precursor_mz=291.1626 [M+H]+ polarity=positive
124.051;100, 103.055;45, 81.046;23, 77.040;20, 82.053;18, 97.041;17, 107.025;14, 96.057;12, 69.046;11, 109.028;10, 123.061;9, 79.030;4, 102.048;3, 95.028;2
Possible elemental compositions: C7H21ClF2N8 (+2.6 ppm), C15H19FN4O (+3.6 ppm), C9H21F3N4O3 (-4.3 ppm), C10H19F5N4 (+8.1 ppm); 17 CHNOPSFCl formulas within 10 ppm. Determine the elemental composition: C15H19FN4O. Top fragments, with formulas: 124.051 C5H6N3O+; 109.028 C4H3N3O+; 107.025 C5H3N2O+; 82.053 C4H6N2+; 69.046 C3H5N2+. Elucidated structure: n1cc(NC(=O)N(CC)C(C)c2ccc(F)cc2)cn1C. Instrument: Bruker timsTOF Pro 2. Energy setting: 60 eV. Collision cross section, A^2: 171.7.
